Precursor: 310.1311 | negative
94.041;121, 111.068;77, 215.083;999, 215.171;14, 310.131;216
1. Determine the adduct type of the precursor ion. [M-H]-
2. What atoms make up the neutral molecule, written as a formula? C16H17N5O2
3. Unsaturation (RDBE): 11
4. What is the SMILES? CC(NC(=O)CCc1ncc(-c2ccccc2)o1)c1nc[nH]n1
5. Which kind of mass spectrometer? Bruker timsTOF Pro 2
6. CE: 20 eV
7. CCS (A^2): 173.8
